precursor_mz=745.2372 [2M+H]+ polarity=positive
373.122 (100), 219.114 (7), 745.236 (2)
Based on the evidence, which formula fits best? C19H20N2O4S. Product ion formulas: 373.122 C19H21N2O4S+; 219.114 C12H15N2O2+. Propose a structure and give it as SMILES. O=C(O)CC(NC(=O)C1CC(=O)N(Cc2ccccc2)C1)c1cccs1. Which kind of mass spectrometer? Bruker timsTOF Pro 2. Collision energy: 20 eV. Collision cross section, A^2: 270.5.
